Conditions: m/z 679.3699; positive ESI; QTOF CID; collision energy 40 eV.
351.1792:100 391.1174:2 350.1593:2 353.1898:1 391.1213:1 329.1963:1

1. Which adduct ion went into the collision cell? [2M+Na]+
2. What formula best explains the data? C18H24N4O2
